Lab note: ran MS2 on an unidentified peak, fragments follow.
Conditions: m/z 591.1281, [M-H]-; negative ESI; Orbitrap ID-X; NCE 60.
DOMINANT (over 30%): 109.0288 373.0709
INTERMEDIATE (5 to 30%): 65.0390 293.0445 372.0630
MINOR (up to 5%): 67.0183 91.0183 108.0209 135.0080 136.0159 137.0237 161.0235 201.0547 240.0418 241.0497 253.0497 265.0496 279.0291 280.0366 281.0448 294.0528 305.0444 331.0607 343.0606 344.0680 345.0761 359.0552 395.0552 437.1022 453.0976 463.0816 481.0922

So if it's [M-H]-, the molecule itself is 591.1281 + 1.0073 = 592.1354 Da.
5 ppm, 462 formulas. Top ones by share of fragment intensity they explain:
C33H27F3O3S2 0.0 ppm, 100%
C27H21FN6O9 0.0 ppm, 100%
C23H17F5N10O4 -0.1 ppm, 100%
C25H23F3N6O6S +0.3 ppm, 100%
C34H24O10 -2.7 ppm, 100%
Result: C34H24O10 (-2.7 ppm, RDBE 23). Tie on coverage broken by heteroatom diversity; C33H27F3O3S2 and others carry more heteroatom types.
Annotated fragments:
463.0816 C28H15O7-, loss of C6H8O3
373.0709 C22H13O6-, loss of C12H10O4
372.0630 C22H12O6-, loss of C12H11O4
293.0445 C17H9O5-, loss of C17H14O5
109.0288 C6H5O2-, loss of C28H18O8
67.0183 C4H3O-, loss of C30H20O9
65.0390 C5H5-, loss of C29H18O10
Annotation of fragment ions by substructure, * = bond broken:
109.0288 *c1ccc(O)cc1O
The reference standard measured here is Mulberrofuran q, C34H24O10, CC12CC(c3ccc(O)cc3O1)C13OC1(c1ccc(O)cc1O)Oc1cc(-c4cc5ccc(O)cc5o4)cc(O)c1C3C2=O.
Assigned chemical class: Phenylpropanoids and polyketides > 2-arylbenzofuran flavonoids
